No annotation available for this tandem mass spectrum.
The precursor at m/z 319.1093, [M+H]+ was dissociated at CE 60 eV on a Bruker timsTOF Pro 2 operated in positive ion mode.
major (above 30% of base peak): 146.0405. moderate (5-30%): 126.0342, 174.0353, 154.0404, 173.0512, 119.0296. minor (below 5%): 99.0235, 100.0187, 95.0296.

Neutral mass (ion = [M+H]+): 319.1093 - 1.0073 = 318.1020 Da.
Accurate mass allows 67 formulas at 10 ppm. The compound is C16H15FN2O4 (+1.4 ppm, 10 rings plus double bonds).
Observed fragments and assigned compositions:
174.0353 C10H5FNO+, loss of C6H11NO3
173.0512 C10H6FN2+, loss of C6H10O4
146.0405 C9H5FN+, loss of C7H11NO4
126.0342 C9H4N+, loss of C7H12FNO4
Explained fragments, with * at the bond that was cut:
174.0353 *C(=O)c1cc(F)cc2cccnc12
146.0405 *c1cc(F)cc2cccnc12
126.0342 *c1cc(*)c2ncccc2c1
Identified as 2-[4-(6-fluoroquinoline-8-carbonyl)morpholin-3-yl]acetic acid (C16H15FN2O4); SMILES: O=C(O)CC1COCCN1C(=O)c1cc(F)cc2cccnc12
